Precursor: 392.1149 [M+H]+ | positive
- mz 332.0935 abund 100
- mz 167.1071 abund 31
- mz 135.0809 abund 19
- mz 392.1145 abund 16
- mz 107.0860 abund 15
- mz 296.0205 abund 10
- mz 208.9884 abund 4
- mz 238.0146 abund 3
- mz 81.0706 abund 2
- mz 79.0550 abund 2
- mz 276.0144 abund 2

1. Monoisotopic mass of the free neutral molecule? 391.1065
2. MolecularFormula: C17H20F3NO4S
3. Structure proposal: COC(=O)C1CC2CCCCC2N1S(=O)(=O)c1ccccc1C(F)(F)F
4. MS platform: Bruker timsTOF Pro 2
5. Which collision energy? 20 eV
6. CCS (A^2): 173.0
